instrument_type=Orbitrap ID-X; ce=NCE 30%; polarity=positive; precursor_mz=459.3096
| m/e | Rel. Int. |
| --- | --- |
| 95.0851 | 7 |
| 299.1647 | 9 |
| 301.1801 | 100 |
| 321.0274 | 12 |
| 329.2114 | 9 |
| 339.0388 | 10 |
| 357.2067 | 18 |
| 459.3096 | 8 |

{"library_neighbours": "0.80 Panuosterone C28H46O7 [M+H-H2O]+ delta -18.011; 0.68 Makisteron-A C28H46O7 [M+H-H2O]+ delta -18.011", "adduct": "[M+H-H2O]+", "candidate_formulas": "C28H44O6 (-1.9 ppm), C24H41ClN8 (-2.9 ppm), C26H43F3O4 (+3.2 ppm), C22H42F2N6OS (+4.2 ppm); 33 CHNOPSFCl formulas within 5 ppm", "formula": "C28H44O6", "class": "Steroids and steroid derivatives / Bile acids, alcohols and derivatives", "smiles": "C=C(CC(O)C(C)(O)C1CCC2(O)C3=CC(=O)C4CC(O)C(O)CC4(C)C3CCC12C)C(C)C", "name": "Ergosta-7,24(28)-dien-6-one, 2,3,14,20,22-pentahydroxy-, (2beta,3beta,5beta,22R)-", "reported_from": "Polyporus umbellatus"}
